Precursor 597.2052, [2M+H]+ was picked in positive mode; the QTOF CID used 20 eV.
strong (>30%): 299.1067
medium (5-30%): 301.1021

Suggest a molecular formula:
C13H18N2O4S
